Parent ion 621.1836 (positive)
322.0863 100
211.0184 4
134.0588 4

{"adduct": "[2M+Na]+", "formula": "C14H15F2NO4", "precursor_ion": "C28H30F4N2NaO8+", "smiles": "c1cc(F)c(OC)c(C(=O)N2CCCC2CC(=O)O)c1F", "instrument": "Bruker timsTOF Pro 2", "collision_energy": "60 eV", "ccs": "224.4"}
